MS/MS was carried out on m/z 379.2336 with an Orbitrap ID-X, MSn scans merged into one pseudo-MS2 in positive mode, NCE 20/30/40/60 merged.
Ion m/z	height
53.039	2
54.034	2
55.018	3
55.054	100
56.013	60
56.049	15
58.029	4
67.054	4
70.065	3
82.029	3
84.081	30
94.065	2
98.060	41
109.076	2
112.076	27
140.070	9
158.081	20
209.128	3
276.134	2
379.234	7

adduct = [M+H]+
candidate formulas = C19H38O3S2 (+0.2 ppm), C19H30N4O4 (-1.0 ppm), C12H27FN10O3 (+3.1 ppm), C19H33ClF2N2O (+3.6 ppm), C16H31FN4O5 (-4.0 ppm); 18 CHNOPSFCl formulas within 5 ppm
formula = C19H30N4O4
fragments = 112.076 C6H10NO+, 98.060 C5H8NO+, 84.081 C5H10N+, 56.013 C2H2NO+, 55.054 C4H7+
smiles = COCC1(c2noc(C3CCN(C(=O)N4CCCC4)CC3)n2)CCOCC1
